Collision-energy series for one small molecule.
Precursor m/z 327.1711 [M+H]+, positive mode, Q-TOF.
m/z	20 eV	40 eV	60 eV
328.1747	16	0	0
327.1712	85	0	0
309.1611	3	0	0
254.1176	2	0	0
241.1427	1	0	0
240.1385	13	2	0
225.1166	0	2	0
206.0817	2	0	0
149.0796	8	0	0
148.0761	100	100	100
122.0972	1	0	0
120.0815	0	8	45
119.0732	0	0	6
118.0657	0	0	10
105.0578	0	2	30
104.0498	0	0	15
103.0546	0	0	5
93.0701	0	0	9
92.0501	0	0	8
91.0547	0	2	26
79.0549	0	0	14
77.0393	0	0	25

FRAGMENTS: 240.1385 C16H18NO+; 148.0761 C9H10NO+; 120.0815 C8H10N+; 105.0578 C7H7N+; 104.0498 C7H6N+; 91.0547 C7H7+; 79.0549 C6H7+; 77.0393 C6H5+
FORMULA: C19H22N2O3
SMILES: CN(C)c1ccc(C(=O)N2CCOC(c3cccc(O)c3)C2)cc1
NAME: 3-{4-[4-(dimethylamino)benzoyl]morpholin-2-yl}phenol
